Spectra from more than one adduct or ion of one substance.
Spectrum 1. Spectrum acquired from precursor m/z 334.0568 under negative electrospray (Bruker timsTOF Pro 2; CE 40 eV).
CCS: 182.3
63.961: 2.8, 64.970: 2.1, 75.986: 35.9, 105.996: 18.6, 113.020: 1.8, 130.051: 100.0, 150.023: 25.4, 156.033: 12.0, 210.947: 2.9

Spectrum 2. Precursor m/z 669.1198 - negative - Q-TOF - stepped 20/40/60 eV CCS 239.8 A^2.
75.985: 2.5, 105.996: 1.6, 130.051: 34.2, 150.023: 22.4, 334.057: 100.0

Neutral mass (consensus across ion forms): 335.0641 from 334.0568 as [M-H]-; 335.0635 from 669.1198 as [2M-H]-
Formula	C13H15F2NO5S
Fragments	from the [2M-H]- precursor, 334.057 C13H14F2NO5S-; 150.023 C4H8NO3S-
Smiles	O=C(O)C1CN(S(=O)(=O)CCc2c(F)cccc2F)CCO1
